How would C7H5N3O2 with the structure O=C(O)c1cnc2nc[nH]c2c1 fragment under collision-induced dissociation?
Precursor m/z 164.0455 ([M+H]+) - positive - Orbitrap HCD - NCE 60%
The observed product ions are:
**HIGH (>30%)** 93.0445, 103.0289 [C6H3N2+], 118.0399 [C6H4N3+], 120.0555 [C6H6N3+], 136.0505 [C6H6N3O+]
**MID (5-30%)** 68.0492, 76.0179, 91.0288, 96.0442, 119.0477 [C6H5N3+], 121.0395, 164.0456 [C7H6N3O2+]
